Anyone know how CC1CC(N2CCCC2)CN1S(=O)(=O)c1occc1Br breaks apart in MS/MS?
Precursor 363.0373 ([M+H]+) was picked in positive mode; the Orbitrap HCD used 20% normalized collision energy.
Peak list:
tall (over 30%): 363.0370 [C13H20BrN2O3S+] | medium (5 to 30%): 111.0912 [C6H11N2+] / 112.0991 [C6H12N2+] / 153.1382 [C9H17N2+] / 217.1005 [C9H17N2O2S+] / 320.9903 [C10H14BrN2O3S+] | short (up to 5%): 96.0804 [C6H10N+] / 110.0961 [C7H12N+] / 194.1285
